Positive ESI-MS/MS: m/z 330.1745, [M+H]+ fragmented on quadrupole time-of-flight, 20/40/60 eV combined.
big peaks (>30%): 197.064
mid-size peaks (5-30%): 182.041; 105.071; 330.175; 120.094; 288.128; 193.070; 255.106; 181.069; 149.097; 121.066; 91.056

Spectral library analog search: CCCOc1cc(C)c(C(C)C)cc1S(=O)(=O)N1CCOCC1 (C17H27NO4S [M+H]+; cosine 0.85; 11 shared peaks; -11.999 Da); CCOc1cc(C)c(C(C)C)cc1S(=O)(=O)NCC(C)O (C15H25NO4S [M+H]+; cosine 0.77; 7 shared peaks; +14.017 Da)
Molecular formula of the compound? C16H27NO4S
Major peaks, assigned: 288.128 C13H22NO4S+; 255.106 C13H19O3S+; 197.064 C10H13O2S+; 193.070 C11H13OS+; 182.041 C9H10O2S+; 181.069 C10H13OS+; 149.097 C10H13O+; 120.094 C9H12+
Molecule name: N-(3-hydroxypropyl)-4-methyl-5-(propan-2-yl)-2-propoxybenzene-1-sulfonamide
SMILES: CCCOc1cc(C)c(C(C)C)cc1S(=O)(=O)NCCCO
